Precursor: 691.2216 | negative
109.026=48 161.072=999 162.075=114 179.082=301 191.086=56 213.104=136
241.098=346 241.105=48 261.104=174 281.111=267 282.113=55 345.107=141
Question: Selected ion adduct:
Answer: [2M-H]-
Question: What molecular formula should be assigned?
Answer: C15H17F3N2O4
Question: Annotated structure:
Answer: CC(C)c1cc(C(=O)N2CC(C(=O)O)C(C(F)(F)F)C2)cc(O)n1
Question: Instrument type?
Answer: Bruker timsTOF Pro 2
Question: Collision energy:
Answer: 60 eV
Question: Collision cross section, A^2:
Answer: 241.4
